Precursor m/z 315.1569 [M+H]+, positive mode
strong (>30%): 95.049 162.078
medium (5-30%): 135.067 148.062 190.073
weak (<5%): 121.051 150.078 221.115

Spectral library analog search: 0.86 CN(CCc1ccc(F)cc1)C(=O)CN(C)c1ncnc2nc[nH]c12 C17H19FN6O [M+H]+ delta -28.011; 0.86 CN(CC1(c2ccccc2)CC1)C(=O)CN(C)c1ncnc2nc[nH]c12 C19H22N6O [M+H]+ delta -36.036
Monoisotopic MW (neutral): 314.1491
Candidate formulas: C15H18N6O2 (+1.6 ppm), C10H19ClN10 (+4.3 ppm), C12H24F2N2O3S (+6.5 ppm), C23H19F (+8.1 ppm), C14H25F3O2S (-9.9 ppm); 39 CHNOPSFCl formulas within 10 ppm
Which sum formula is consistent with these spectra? C15H18N6O2
Assign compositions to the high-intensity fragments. 221.115 C9H13N6O+; 190.073 C8H8N5O+; 162.078 C7H8N5+; 148.062 C6H6N5+; 95.049 C6H7O+
Enter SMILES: Cc1occc1CN(C)C(=O)CN(C)c1ncnc2nc[nH]c12
So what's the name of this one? N-methyl-2-[methyl(7H-purin-6-yl)amino]-N-[(2-methylfuran-3-yl)methyl]acetamide
Instrument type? Bruker timsTOF Pro 2
Energy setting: 40 eV
CCS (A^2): 172.2
